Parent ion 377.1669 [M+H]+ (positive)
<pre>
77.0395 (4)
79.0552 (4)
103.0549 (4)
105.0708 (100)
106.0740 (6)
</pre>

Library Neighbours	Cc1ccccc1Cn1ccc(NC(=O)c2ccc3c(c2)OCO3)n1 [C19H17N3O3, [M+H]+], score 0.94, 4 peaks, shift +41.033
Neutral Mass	376.1587
Formula	C23H21FN2O2
Groups	amide; benzene ring; pyridine; aryl fluoride
Smiles	Cc1ccccc1CN(Cc1ccccn1)C(=O)C1Cc2cc(F)ccc2O1
Instrument	Bruker timsTOF Pro 2
Collision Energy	40 eV
Ccs	186.9
